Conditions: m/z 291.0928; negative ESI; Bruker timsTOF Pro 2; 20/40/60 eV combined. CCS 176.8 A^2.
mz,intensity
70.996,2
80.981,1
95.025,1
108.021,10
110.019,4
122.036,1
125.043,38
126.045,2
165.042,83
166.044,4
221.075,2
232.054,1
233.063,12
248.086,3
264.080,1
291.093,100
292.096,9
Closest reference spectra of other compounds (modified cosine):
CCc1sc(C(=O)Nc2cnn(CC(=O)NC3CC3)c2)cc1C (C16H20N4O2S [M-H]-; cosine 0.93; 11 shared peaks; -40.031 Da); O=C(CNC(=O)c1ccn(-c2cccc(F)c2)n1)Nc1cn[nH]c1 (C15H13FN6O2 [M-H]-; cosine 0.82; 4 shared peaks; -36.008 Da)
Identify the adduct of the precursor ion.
[M-H]-
Exact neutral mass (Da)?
292.0994
Formula:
C13H16N4O2S
Determine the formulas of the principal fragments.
165.042 C6H5N4O2-; 125.043 C7H9S-; 110.019 C6H6S-; 108.021 C4H2N3O-
Canonical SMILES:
CCc1sc(C(=O)Nc2cnn(CC(N)=O)c2)cc1C
